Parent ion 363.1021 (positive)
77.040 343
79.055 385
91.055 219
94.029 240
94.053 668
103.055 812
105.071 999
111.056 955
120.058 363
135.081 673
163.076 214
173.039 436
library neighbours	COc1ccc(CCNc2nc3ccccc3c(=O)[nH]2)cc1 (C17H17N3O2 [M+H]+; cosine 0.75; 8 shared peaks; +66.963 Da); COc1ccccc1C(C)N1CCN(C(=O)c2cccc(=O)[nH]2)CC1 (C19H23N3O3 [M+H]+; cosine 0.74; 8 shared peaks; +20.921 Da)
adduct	[M+H]+
formula	C17H18N2O5S
precursor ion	C17H19N2O5S+
fragments	135.081 C9H11O+; 120.058 C8H8O+; 105.071 C8H9+; 103.055 C8H7+; 94.053 C5H6N2+; 91.055 C7H7+; 79.055 C6H7+; 77.040 C6H5+
diagnostic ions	91.055 = benzyl/tropylium, 77.040 = phenyl
smiles	COc1ccc2c(c1)CC(C(=O)Nc1cc(S(C)(=O)=O)ccn1)CO2
instrument	Bruker timsTOF Pro 2
collision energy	60 eV
ccs	185.1
